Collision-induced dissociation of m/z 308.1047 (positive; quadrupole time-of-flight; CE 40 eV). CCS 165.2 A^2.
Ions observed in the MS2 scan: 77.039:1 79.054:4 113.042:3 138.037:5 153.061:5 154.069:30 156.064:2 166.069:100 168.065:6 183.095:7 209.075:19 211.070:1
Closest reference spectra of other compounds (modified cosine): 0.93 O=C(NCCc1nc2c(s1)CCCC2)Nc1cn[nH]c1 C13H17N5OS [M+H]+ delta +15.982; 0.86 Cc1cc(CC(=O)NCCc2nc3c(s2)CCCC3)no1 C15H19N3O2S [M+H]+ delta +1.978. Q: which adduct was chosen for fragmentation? [M+H]+. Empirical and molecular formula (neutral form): C12H16F3N3OS. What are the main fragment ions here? 209.075 C10H13N2OS+, 183.095 C9H15N2S+, 166.069 C9H12NS+, 154.069 C8H12NS+, 138.037 C7H8NS+. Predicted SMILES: O=C(NCCc1nc2c(s1)CCCC2)NCC(F)(F)F. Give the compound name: 1-[2-(4,5,6,7-tetrahydro-1,3-benzothiazol-2-yl)ethyl]-3-(2,2,2-trifluoroethyl)urea.
